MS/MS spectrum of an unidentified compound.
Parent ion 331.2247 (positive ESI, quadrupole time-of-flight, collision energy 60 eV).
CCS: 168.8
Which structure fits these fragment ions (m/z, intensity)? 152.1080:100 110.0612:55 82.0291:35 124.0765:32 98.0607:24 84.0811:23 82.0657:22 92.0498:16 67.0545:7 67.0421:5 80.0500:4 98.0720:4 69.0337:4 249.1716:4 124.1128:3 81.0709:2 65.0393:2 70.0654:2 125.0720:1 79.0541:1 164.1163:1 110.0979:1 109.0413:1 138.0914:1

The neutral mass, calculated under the [M+H]+ assumption, is 331.2247 - 1.0073 = 330.2174 Da.
17 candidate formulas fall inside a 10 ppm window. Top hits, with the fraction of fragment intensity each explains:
C14H27FN6O2 -1.6 ppm, 100%
C17H26N6O +1.9 ppm, 100%
C15H31N4O2P -3.1 ppm, 99%
Coverage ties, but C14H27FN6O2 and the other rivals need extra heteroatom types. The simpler C17H26N6O is right (+1.9 ppm; RDBE 8).
Peak-by-peak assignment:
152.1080 C9H14NO+, loss of C8H13N5
124.0765 C7H10NO+, loss of C10H17N5
110.0612 C6H8NO+, loss of C11H19N5
98.0607 C5H8NO+, loss of C12H19N5
82.0291 C4H4NO+, loss of C13H23N5
Bond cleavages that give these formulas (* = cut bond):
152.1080 *CCCC(=O)N1CCCC(*)C1
124.0765 *CC(=O)N1CCCC(*)C1
110.0612 *C(=O)N1CCCC(*)C1
Structure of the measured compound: 1-[3-(3,5-dimethyl-1H-1,2,4-triazol-1-yl)piperidin-1-yl]-4-(2-methyl-1H-imidazol-1-yl)butan-1-one, C17H26N6O, Cc1nc(C)n(C2CCCN(C(=O)CCCn3ccnc3C)C2)n1.
